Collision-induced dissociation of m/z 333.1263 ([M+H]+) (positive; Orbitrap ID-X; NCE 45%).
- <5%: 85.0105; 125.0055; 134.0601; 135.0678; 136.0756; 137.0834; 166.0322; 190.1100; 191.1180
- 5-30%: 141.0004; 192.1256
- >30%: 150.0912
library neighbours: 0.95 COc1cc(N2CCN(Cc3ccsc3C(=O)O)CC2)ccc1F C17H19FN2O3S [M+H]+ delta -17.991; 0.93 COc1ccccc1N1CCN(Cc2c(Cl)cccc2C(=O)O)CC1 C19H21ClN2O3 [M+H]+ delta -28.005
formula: C17H20N2O3S
groups: carboxylic acid; methoxy; tertiary amine; aniline nitrogen; benzene ring; piperazine; thiophene
smiles: COc1ccccc1N1CCN(Cc2ccsc2C(=O)O)CC1
